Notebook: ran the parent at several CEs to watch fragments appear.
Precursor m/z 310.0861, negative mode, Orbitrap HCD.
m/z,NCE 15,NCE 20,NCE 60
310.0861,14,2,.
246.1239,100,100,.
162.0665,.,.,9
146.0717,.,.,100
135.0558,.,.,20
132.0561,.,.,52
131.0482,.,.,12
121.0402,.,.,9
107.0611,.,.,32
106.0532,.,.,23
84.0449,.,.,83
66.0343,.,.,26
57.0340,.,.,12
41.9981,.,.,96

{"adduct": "[M-H]-", "fragments": "135.0558 C7H7N2O-; 107.0611 C6H7N2-; 106.0532 C6H6N2-; 84.0449 C4H6NO-; 66.0343 C4H4N-; 57.0340 C3H5O-; 41.9981 CNO-", "formula": "C13H17N3O4S", "smiles": "CNS(=O)(=O)c1ccc(C(=O)N2CCOCC23CC3)cn1"}
